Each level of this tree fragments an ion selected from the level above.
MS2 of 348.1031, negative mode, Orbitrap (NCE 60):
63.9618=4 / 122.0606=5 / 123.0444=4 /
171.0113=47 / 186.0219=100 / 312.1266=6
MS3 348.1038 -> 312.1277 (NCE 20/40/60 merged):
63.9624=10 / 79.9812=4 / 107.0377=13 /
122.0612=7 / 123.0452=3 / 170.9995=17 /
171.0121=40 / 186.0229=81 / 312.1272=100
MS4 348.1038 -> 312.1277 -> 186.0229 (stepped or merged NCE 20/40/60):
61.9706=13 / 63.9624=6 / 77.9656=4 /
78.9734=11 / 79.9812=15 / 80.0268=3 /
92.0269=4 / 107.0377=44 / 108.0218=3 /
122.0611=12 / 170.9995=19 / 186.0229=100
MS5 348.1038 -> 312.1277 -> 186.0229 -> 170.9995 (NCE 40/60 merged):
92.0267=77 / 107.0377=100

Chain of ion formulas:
C15H23ClNO4S- -(ClH)-> C15H22NO4S- -(C8H14O)-> C7H8NO3S- -(CH3)-> C6H5NO3S-
1. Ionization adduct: [M+Cl]-
2. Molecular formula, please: C15H23NO4S
3. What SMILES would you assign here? COc1cccc(S(=O)(=O)NCC(O)C2CCCCC2)c1
